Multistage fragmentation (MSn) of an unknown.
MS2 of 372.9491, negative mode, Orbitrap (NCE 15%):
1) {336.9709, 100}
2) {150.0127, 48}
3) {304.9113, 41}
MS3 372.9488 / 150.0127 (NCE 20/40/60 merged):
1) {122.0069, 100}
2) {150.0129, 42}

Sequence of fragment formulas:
C13H8Cl3N4OS-, minus C7H4Cl3NO gives C6H4N3S-
1. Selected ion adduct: [M+Cl]-
2. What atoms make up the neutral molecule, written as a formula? C13H8Cl2N4OS
3. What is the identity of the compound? BTdCPU
4. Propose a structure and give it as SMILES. O=C(Nc1ccc(Cl)c(Cl)c1)Nc1ccc2nnsc2c1
